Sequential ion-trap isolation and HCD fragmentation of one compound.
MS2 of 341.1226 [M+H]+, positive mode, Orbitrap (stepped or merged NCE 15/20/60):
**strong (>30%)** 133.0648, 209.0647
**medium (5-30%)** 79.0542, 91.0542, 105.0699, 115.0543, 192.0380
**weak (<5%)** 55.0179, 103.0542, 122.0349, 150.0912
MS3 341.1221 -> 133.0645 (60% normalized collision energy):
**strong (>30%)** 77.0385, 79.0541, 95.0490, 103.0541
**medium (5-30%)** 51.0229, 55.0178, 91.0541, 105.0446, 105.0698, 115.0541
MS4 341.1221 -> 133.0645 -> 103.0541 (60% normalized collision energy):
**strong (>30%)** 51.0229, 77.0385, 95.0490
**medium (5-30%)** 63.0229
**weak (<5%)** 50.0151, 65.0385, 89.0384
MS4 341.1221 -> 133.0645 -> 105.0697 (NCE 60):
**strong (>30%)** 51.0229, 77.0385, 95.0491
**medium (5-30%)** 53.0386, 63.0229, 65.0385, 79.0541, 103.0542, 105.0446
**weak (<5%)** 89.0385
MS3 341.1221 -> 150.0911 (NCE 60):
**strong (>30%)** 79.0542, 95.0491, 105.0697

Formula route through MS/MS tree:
C15H16F3N4O2+ -(C6H7F3N4O)-> C9H9O+ -(CH2O)-> C8H7+
C15H16F3N4O2+ -(C6H7F3N4O)-> C9H9O+ -(CO)-> C8H9+
C15H16F3N4O2+ -(C6H4F3N3O)-> C9H12NO+
Question: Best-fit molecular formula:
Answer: C15H15F3N4O2
Question: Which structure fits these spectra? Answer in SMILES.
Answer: O=C(Nc1cnn(CC(F)(F)F)c1)NC1c2ccccc2CC1O
